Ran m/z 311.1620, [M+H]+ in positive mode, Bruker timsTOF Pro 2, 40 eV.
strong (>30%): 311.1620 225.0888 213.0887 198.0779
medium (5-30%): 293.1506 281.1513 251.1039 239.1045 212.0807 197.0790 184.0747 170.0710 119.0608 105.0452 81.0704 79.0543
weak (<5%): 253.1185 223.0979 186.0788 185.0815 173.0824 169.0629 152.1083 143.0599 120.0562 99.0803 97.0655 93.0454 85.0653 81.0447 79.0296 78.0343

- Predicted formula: C16H18N6O
- Contained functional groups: pyridine
- Structure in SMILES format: CC1COC(CNc2ccc3nnc(-c4cccnc4)n3n2)C1
- Molecule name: N-[(4-methyloxolan-2-yl)methyl]-3-(pyridin-3-yl)-[1,2,4]triazolo[4,3-b]pyridazin-6-amine
